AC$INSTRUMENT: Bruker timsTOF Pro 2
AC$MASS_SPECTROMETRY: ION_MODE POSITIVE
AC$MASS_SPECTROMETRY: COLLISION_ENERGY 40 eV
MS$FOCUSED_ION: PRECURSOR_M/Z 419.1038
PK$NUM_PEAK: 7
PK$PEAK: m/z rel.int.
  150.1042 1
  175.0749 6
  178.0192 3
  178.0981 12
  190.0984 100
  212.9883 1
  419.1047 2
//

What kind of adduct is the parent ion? [M+H]+
Chemical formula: C20H20Cl2N4O2
Putative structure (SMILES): Cc1nc2c(c(C)c1CNC(=O)C1CC1c1ccc(Cl)c(Cl)c1)c(=O)[nH]n2C
